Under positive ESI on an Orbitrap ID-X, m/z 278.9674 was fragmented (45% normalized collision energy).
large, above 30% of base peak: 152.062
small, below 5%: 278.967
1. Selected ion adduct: [M]+
2. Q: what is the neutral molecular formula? C12H8I+
3. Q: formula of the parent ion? C12H8I+
4. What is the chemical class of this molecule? Aryl iodides
5. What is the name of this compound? Diphenyleneiodonium
6. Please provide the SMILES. c1ccc2c(c1)[I+]c1ccccc1-2
